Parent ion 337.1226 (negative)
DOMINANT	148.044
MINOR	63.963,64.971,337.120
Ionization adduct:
[M-H]-
Which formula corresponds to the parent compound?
C16H22N2O4S
Which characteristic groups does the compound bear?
sulfone; urea; benzene ring
SMILES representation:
O=S1(=O)CCCN(C(=O)NC2CCCOc3ccccc32)CC1
What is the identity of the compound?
1,1-dioxo-N-(2,3,4,5-tetrahydro-1-benzoxepin-5-yl)-1lambda6,4-thiazepane-4-carboxamide
Instrument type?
Bruker timsTOF Pro 2
Energy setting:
20 eV
Collision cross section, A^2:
177.5
